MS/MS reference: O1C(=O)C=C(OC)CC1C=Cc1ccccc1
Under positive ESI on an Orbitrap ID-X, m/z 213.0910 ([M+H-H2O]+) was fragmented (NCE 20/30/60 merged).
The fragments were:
55.0176 167 C3H3O+
95.0487 84 C6H7O+
115.0538 133 C9H7+
128.0615 139 C10H8+
141.0694 182 C11H9+
152.0616 861 C12H8+
153.0694 748 C12H9+
169.0643 159 C12H9O+
170.0722 289 C12H10O+
171.0799 97 C12H11O+
181.0643 315 C13H9O+
185.0955 468 C13H13O+
198.0670 108 C13H10O2+
213.0905 999 C14H13O2+
